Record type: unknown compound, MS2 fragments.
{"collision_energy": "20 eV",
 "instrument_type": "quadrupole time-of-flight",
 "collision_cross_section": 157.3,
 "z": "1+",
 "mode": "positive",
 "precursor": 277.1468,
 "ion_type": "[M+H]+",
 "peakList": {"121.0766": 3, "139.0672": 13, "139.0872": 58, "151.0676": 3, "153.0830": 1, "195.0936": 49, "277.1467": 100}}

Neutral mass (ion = [M+H]+): 277.1468 - 1.0073 = 276.1395 Da.
Within 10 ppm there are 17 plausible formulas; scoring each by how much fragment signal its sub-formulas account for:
C12H22FN2O2P -2.8 ppm, 62%
C14H17FN4O +3.2 ppm, 100%
C9H20N6O2S +9.7 ppm, 62%
m/z 195.0936 fits C14H17FN4O (as C10H12FN2O+) and rules out C9H20N6O2S.
The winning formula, C14H17FN4O, shows a +3.2 ppm deviation and RDBE 8.
Given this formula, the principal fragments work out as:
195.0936 C10H12FN2O+, loss of C4H6N2
151.0676 C8H8FN2+, loss of C6H10N2O
139.0872 C7H11N2O+, loss of C7H7FN2
139.0672 C7H8FN2+, loss of C7H10N2O
Proposed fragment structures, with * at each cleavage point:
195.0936 *CC1CN(c2ccc(F)cn2)CCO1
151.0676 *CCN(C*)c1ccc(F)cn1
Final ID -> Cc1cnn(CC2CN(c3ccc(F)cn3)CCO2)c1 | C14H17FN4O
